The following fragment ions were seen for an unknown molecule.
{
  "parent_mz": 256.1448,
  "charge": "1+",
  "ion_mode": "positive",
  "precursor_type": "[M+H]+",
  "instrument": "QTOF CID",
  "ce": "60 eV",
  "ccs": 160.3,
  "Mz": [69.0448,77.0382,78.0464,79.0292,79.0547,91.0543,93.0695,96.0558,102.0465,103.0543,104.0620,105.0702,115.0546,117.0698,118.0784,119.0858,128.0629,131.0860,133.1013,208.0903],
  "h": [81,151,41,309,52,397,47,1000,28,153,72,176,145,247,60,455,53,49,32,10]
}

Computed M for [M+H]+: 256.1448 - 1.0073 = 255.1375
Q: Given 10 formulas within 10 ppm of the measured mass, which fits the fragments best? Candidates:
C15H17N3O +1.4 ppm, 100%
C12H18FN3O2 -3.1 ppm, 96%
C8H14FN9 +7.5 ppm, 98%
Best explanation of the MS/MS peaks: C15H17N3O (+1.4 ppm, RDBE 9).
Reading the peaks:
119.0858 C9H11+, loss of C6H7N3O
117.0698 C9H9+, loss of C6H9N3O
115.0546 C9H7+, loss of C6H11N3O
105.0702 C8H9+, loss of C7H9N3O
103.0543 C8H7+, loss of C7H11N3O
96.0558 C4H6N3+, loss of C11H12O
91.0543 C7H7+, loss of C8H11N3O; benzyl/tropylium
79.0292 C4H3N2+, loss of C11H15NO
77.0382 C6H5+, loss of C9H13N3O; phenyl
These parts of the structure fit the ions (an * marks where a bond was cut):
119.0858 *Cc1cc(C)cc(C)c1
117.0698 *Cc1cc(C)cc(C)c1
105.0702 *c1cc(C)cc(C)c1
103.0543 *c1cc(C)cc(C)c1
Best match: Cc1cc(C)cc(CCC(=O)Nc2cnccn2)c1 [C15H17N3O]
